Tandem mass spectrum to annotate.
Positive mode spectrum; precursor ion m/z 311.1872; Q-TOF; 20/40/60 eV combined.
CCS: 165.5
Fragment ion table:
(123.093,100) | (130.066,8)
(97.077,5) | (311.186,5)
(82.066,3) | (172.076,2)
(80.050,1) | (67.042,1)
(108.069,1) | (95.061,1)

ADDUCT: [M+H]+
FRAGMENTS: 130.066 C9H8N+; 123.093 C7H11N2+; 97.077 C5H9N2+; 82.066 C5H8N+
DIAGNOSTIC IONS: 130.066 = indolylmethyl (quinolinium)
FORMULA: C18H22N4O
SMILES: n1(C)ncc(C(C)NC(=O)CCc2c[nH]c3ccccc23)c1C
